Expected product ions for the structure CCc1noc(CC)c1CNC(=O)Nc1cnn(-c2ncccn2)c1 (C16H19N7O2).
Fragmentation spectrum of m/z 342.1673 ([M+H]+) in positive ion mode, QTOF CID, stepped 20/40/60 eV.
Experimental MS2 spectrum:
79.029(0.11) [C4H3N2+] / 105.045(0.03) [C6H5N2+] / 106.040(0.12) / 110.060(0.16) [C6H8NO+] / 117.046(0.03) [C7H5N2+] / 118.052(0.03) [C7H6N2+] / 126.092(0.33) [C7H12NO+] / 132.056(0.07) [C7H6N3+] / 133.052(0.08) / 138.092(0.05) [C8H12NO+] / 160.057(0.03) / 161.046(0.08) / 188.057(1.00) [C8H6N5O+] / 205.084(0.04) [C8H9N6O+] / 217.084(0.45) [C9H9N6O+] / 342.168(0.13) [C16H20N7O2+]
